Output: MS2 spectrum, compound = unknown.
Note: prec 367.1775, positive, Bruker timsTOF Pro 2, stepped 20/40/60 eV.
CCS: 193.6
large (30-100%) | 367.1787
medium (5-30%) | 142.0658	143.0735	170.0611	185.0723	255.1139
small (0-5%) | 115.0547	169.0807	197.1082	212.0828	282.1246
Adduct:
[M+H]+
Neutral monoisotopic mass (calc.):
366.1692
Exercise: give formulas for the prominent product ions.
255.1139 C15H15N2O2+; 185.0723 C11H9N2O+; 170.0611 C11H8NO+; 143.0735 C10H9N+; 142.0658 C10H8N+
Which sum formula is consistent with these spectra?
C20H22N4O3
Substructures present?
amide, benzene ring, pyridine, morpholine
Identify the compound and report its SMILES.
Cc1cc(C(=O)N2CCOCC2c2noc(C(C)C)n2)c2ccccc2n1
